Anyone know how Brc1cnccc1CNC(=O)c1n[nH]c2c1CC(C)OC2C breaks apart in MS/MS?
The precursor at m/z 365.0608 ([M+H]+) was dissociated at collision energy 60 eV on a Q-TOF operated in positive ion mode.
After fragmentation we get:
107.061,100[C6H7N2+] 80.050,42[C5H6N+] 135.056,40[C7H7N2O+] 185.979,30[C6H7BrN2+] 79.042,20[C5H5N+] 105.046,18[C6H5N2+] 157.961,12[C5H5BrN+] 179.082,9[C9H11N2O2+]
